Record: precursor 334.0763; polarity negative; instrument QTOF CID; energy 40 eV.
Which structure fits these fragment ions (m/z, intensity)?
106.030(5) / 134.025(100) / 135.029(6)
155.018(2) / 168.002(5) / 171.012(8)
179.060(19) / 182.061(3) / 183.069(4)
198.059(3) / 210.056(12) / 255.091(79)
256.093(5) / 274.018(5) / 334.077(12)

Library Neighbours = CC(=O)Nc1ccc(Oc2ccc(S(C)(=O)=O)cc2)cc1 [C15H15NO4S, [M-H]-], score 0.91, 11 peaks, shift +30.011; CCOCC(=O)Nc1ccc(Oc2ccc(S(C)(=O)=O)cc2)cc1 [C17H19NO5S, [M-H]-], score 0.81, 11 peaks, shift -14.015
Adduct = [M-H]-
Neutral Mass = 335.0827
Formula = C16H17NO5S
Rdbe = 9
Smiles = C(=O)(COC)Nc1ccc(Oc2ccc(S(C)(=O)=O)cc2)cc1
